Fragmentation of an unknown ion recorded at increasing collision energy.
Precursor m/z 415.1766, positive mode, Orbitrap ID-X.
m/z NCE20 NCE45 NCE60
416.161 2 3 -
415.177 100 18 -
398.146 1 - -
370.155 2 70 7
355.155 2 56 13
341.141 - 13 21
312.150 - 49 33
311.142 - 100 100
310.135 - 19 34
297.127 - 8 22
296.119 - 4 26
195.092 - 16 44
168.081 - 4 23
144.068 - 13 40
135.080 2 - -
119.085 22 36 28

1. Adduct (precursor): [M+H]+
2. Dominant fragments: 370.155 C23H20N3O2+; 355.155 C22H19N4O+; 341.141 C21H17N4O+; 312.150 C21H18N3+; 310.135 C21H16N3+; 296.119 C20H14N3+; 195.092 C13H11N2+; 168.081 C12H10N+
3. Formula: C24H22N4O3
4. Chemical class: Azoles / Imidazoles
5. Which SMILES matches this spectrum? c1cc(-c2ccc(CCC(=O)O)n2-c2ccc(C(N)=O)cc2C)ccc1-n1ccnc1
